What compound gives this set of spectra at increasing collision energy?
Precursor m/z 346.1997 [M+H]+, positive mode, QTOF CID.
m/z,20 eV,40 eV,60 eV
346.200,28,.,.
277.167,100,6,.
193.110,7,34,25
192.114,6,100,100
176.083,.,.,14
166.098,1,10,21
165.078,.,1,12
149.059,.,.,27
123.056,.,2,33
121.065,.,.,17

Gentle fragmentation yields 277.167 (C14H21N4O2+) as the main ion, while stronger fragmentation makes 192.114 (C10H14N3O+) the main ion.
Which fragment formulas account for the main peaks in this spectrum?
277.167 C14H21N4O2+, 193.110 C9H13N4O+, 192.114 C10H14N3O+, 176.083 C9H10N3O+, 166.098 C8H12N3O+, 165.078 C7H9N4O+, 123.056 C6H7N2O+, 121.065 C8H9O+
Provide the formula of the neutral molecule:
C16H23N7O2
SMILES:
COc1cc(C)nc(N2CCN(C(=O)CCCn3cncn3)CC2)n1
Q: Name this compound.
1-[4-(4-methoxy-6-methylpyrimidin-2-yl)piperazin-1-yl]-4-(1H-1,2,4-triazol-1-yl)butan-1-one
